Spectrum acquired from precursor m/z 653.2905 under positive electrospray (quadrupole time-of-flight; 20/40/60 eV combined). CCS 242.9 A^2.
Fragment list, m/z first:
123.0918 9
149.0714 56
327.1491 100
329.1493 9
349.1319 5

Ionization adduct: [2M+H]+
Mass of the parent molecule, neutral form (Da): 326.1413
Provide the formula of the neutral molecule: C14H22N4O3S
Unsaturation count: 6
SMILES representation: CS(=O)(=O)N1CCCC1CNC(=O)c1cnn2c1CCCC2
